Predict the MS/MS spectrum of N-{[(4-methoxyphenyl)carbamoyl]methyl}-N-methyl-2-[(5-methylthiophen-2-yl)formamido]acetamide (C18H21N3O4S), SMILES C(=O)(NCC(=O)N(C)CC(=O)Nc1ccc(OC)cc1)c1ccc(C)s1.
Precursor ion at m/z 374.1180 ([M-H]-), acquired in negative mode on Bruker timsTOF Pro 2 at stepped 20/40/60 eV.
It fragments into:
[374.1180, 62] [303.0818, 26] [251.0495, 59] [225.0696, 14] [205.0589, 6] [193.0982, 66] [180.0126, 18] [178.0748, 37] [153.0312, 13] [134.0249, 100] [127.0513, 6] [107.0380, 8]
Collision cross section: 194.1
